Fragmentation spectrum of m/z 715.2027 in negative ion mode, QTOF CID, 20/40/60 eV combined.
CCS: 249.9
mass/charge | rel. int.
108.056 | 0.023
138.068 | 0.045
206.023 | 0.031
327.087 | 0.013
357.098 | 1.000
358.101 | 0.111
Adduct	[2M-H]-
Formula	C15H14F4N4O2
Fragments	357.098 C15H13F4N4O2-; 138.068 C6H8N3O-
Rdbe	9
Smiles	O=C(NCC1CCOC1c1ncn[nH]1)c1ccc(F)c(C(F)(F)F)c1
